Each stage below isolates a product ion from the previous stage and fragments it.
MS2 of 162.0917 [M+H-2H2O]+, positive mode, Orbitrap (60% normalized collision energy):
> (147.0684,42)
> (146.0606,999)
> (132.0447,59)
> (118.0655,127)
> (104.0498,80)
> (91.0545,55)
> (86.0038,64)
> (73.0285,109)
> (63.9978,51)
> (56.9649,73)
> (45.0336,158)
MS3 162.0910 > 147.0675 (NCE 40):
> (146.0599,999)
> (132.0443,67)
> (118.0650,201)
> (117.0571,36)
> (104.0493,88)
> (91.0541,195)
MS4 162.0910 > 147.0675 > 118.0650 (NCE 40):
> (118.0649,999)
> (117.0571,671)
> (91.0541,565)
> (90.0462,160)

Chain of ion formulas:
C10H12NO+ -(CH3)-> C9H9NO+ -(CHO)-> C8H8N+
Q: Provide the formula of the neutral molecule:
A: C10H15NO3
Q: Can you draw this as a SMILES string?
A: O=C(O)C1CC(=O)N(C2CCCC2)C1
